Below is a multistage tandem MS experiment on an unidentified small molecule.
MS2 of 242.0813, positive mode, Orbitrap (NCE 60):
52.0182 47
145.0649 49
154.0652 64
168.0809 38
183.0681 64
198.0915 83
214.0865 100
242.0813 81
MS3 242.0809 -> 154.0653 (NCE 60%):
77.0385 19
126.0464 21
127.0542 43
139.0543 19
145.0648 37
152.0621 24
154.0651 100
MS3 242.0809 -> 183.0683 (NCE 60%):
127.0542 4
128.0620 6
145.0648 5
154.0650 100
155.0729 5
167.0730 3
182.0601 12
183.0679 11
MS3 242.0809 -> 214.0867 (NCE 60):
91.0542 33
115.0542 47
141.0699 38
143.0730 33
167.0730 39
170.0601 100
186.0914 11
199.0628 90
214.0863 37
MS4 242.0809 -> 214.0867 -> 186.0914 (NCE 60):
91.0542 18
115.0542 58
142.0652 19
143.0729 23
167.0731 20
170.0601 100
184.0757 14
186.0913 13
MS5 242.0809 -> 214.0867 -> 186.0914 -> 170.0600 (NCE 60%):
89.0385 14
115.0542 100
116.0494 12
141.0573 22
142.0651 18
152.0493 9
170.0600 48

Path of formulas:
C14H12NO3+ -(C3H4O3)-> C11H8N+
C14H12NO3+ -(C2H3O2)-> C12H9NO+
C14H12NO3+ -(CO)-> C13H12NO2+ -(CO)-> C12H12NO+ -(CH4)-> C11H8NO+
Q: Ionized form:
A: [M+H]+
Q: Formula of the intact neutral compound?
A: C14H11NO3
Q: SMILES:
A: n1cc(C(=O)O)cc(-c2ccc3c(c2)CCO3)c1
